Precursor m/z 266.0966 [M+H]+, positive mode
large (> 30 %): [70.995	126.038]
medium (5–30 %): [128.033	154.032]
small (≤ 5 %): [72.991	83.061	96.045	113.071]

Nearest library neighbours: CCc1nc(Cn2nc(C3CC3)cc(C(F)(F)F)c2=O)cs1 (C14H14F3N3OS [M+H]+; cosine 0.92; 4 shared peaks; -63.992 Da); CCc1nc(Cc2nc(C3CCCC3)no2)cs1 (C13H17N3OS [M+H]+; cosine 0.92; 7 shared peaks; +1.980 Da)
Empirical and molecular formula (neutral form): C12H15N3O2S
Does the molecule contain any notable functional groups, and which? thiazole
Give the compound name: 5-[(2-ethyl-1,3-thiazol-4-yl)methyl]-3-(oxolan-3-yl)-1,2,4-oxadiazole
What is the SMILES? CCc1nc(Cc2nc(C3CCOC3)no2)cs1
Which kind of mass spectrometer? Bruker timsTOF Pro 2
Energy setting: 40 eV
Collision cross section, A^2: 155.8
